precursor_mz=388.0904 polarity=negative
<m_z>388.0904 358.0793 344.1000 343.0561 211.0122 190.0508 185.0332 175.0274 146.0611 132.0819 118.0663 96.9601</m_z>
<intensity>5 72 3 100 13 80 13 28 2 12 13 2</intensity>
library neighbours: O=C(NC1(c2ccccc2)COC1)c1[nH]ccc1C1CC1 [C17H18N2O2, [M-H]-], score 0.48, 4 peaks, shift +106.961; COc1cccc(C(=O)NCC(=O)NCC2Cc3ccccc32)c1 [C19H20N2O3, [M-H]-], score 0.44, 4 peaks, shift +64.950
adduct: [M-H]-
formula: C19H14F3N3O3
fragments: 358.0793 C18H11F3N3O2-, 211.0122 C9H2F3N2O-, 190.0508 C10H8NO3-
rdbe: 13
smiles: CN1C(=O)N(c2ccc(C#N)c(C(F)(F)F)c2)C(=O)C1(CO)c1ccccc1
instrument: Orbitrap ID-X
collision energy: NCE 30%
